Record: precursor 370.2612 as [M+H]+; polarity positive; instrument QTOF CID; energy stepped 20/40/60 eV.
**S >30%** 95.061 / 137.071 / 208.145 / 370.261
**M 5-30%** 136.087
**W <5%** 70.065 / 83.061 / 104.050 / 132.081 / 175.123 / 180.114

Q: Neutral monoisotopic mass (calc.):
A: 369.2529
Q: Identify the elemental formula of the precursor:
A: C21H32N5O+
Q: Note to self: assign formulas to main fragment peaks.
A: 208.145 C11H18N3O+, 137.071 C7H9N2O+, 95.061 C5H7N2+
Q: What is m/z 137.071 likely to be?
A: C7H9N2O+
Q: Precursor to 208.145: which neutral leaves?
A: C10H14N2
Q: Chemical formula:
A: C21H31N5O
Q: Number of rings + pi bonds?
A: 9
Q: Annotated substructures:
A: amide; tertiary amine; aniline nitrogen; benzene ring; piperazine; pyrazole
Q: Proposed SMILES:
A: CC(CCN1CCN(c2ccccc2)CC1)NC(=O)CCc1cnn(C)c1
